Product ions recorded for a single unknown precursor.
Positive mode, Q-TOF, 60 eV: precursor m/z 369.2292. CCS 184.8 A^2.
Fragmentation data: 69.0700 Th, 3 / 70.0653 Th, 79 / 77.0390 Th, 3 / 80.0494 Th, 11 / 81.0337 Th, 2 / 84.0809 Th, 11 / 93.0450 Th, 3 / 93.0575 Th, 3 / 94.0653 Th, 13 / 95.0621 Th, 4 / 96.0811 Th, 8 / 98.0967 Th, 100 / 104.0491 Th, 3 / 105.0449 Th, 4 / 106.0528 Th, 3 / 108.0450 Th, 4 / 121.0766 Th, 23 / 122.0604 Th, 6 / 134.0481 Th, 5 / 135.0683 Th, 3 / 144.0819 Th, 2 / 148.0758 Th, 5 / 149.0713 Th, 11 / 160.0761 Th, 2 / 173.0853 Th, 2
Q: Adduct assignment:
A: [M+H]+
Q: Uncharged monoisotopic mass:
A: 368.2212
Q: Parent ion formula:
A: C21H29N4O2+
Q: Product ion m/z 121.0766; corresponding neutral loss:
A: C14H20N2O2
Q: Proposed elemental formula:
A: C21H28N4O2
Q: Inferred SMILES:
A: CN(C(=O)C1CC1c1cnn(C)c1)c1ccc(OCCN2CCCC2)cc1
